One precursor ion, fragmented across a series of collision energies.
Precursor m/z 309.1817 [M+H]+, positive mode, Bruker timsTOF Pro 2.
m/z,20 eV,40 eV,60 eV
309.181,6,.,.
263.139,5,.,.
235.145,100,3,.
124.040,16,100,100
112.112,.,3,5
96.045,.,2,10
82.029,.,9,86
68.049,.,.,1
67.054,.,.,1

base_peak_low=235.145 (C13H19N2O2+); base_peak_high=124.040 (C6H6NO2+)
Annotate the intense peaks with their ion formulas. 235.145 C13H19N2O2+; 124.040 C6H6NO2+; 82.029 C4H4NO+
Which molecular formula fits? C16H24N2O4
Proposed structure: CCCC1(C(=O)OCC)CCCN1C(=O)c1nc(C)oc1C
